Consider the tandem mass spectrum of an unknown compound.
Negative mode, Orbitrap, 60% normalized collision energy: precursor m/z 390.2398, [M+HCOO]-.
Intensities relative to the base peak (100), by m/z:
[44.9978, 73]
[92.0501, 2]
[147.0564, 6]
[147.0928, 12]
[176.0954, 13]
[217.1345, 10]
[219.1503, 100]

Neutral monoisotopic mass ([M+HCOO]-): 390.2398 - 44.9982 = 345.2416 Da
Accurate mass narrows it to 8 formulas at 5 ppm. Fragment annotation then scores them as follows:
C20H31N3O2 -0.1 ppm, 99%
C13H31N9S -2.1 ppm, 92%
C13H28FN9O +4.4 ppm, 93%
The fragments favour C20H31N3O2 (-0.1 ppm; RDBE 7).
Fragment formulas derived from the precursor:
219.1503 C13H19N2O-, loss of C8H13NO3
217.1345 C13H17N2O-, loss of C8H15NO3
176.0954 C10H12N2O-, loss of C11H20NO3
147.0928 C9H11N2-, loss of C12H21NO4
147.0564 C8H7N2O-, loss of C13H25NO3
Fragmentation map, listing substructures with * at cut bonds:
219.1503 *Nc1ccc(C(=O)N(CCC)CCC)cc1
217.1345 *c1ccc(NC(=O)NC2CCCCC2)cc1
These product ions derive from CCCN(CCC)C(=O)c1ccc(NC(=O)NC2CCCCC2)cc1, molecular formula C20H31N3O2.
